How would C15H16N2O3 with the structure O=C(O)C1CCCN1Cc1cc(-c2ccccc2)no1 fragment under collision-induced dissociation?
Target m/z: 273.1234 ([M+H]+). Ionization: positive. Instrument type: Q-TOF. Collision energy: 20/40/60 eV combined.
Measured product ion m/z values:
77.0392 (19, C6H5+), 100.0762 (52, C5H10NO+), 128.0712 (100, C6H10NO2+), 130.0659 (17, C9H8N+), 158.0608 (20, C10H8NO+), 199.1236 (21, C13H15N2+), 227.1185 (68, C14H15N2O+), 273.1234 (45, C15H17N2O3+)
